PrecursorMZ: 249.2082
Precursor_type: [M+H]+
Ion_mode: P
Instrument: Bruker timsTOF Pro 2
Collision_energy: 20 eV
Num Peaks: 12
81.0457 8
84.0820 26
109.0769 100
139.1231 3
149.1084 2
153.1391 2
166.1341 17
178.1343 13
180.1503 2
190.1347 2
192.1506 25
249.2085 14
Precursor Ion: C14H25N4+
Fragments: 192.1506 C11H18N3+; 178.1343 C10H16N3+; 166.1341 C9H16N3+; 139.1231 C8H15N2+; 109.0769 C6H9N2+; 84.0820 C5H10N+; 81.0457 C4H5N2+
Formula: C14H24N4
Groups: secondary amine; tertiary amine; pyrrolidine; pyrazole
Smiles: CCn1nccc1CN(CC1CCCN1)C1CC1
